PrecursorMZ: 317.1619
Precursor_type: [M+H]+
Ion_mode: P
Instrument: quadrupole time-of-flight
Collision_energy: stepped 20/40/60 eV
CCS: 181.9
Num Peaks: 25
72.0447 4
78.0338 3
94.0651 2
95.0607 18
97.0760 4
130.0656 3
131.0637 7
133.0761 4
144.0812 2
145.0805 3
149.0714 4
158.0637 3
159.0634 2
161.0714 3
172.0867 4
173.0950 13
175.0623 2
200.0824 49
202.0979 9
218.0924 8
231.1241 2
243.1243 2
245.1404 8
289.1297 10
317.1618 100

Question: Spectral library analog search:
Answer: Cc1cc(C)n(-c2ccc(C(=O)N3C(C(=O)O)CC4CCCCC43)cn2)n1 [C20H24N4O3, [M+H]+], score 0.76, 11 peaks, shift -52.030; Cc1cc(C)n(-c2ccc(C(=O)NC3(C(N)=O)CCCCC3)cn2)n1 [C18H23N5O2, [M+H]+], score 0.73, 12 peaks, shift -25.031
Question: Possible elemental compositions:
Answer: C13H27ClF2N2S (-1.7 ppm), C16H20N4O3 (+3.4 ppm), C8H25ClN8OS (-4.5 ppm), C13H24N4O3S (-7.2 ppm); 35 CHNOPSFCl formulas within 10 ppm
Question: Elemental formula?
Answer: C16H20N4O3
Question: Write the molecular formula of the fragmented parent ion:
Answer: C16H21N4O3+
Question: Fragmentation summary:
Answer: 289.1297 C14H17N4O3+; 245.1404 C13H17N4O+; 202.0979 C11H12N3O+; 200.0824 C11H10N3O+; 172.0867 C10H10N3+; 149.0714 C8H9N2O+; 133.0761 C8H9N2+; 95.0607 C5H7N2+
Question: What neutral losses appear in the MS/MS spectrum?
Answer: C2H4 (ethylene) to 289.1297
Question: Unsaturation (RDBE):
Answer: 9
Question: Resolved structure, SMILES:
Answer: CCOC(=O)CN(C)C(=O)c1ccc(-n2nc(C)cc2C)nc1
